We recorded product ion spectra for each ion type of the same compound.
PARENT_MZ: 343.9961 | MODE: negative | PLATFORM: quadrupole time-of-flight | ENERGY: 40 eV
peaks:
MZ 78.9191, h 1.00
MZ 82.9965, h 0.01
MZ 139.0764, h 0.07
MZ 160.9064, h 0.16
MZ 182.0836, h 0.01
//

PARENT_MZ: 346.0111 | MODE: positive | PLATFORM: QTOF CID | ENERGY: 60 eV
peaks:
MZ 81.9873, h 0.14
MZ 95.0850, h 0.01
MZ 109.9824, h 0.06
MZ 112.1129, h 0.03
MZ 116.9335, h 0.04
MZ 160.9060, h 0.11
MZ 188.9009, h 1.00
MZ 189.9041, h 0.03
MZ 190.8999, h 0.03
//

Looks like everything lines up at 345.0034 from 343.9961 as [M-H]-; 345.0038 from 346.0111 as [M+H]+ neutral.
Question: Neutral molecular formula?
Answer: C13H16BrNO3S
Question: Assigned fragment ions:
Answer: from the [M+H]+ precursor, 188.9009 C5H2BrOS+, 160.9060 C4H2BrS+, 109.9824 C5H2OS+, 81.9873 C4H2S+
Question: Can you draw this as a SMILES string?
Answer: CC1CCC(NC(=O)c2sccc2Br)(C(=O)O)CC1
